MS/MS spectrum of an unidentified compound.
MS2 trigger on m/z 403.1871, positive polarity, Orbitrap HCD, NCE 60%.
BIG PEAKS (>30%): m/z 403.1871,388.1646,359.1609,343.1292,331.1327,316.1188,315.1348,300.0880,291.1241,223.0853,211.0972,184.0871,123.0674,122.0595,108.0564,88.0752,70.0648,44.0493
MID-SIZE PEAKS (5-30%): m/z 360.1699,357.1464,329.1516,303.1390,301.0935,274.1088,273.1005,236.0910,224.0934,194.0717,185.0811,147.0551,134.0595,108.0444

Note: [M+H]+ assumed; M = 403.1871 - 1.0073 = 402.1798 Da.
Within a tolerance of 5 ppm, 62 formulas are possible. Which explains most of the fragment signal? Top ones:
C22H22N6O2 -1.5 ppm, 89%
C13H24FN10O2P -1.8 ppm, 85%
C14H24ClFN10O -2.2 ppm, 80%
The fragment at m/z 236.0910 argues against C13H24FN10O2P, since only C22H22N6O2 gives a fit, namely C13H10N5+.
Chosen: C22H22N6O2. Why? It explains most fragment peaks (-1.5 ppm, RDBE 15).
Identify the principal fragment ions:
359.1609 C20H19N6O+, loss of C2H4O
343.1292 C19H15N6O+, loss of C3H8O
316.1188 C18H14N5O+, loss of morpholine (C4H9NO)
315.1348 C18H15N6+, loss of C4H8O2
122.0595 C7H8NO+, loss of C15H15N5O
108.0444 C6H6NO+, loss of C16H17N5O
88.0752 C4H10NO+, loss of C18H13N5O
70.0648 C4H8N+, loss of C18H15N5O2
44.0493 C2H6N+, loss of C20H17N5O2
Pieces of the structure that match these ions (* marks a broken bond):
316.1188 *c1nc(Nc2ccc(OC)cc2)nc2c1cnn2-c1ccccc1
122.0595 *Nc1ccc(OC)cc1
108.0444 *Nc1ccc(O*)cc1
88.0752 *N1CCOCC1
Spectrum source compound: COc1ccc(Nc2nc(N3CCOCC3)c3cnn(-c4ccccc4)c3n2)cc1, C22H22N6O2.
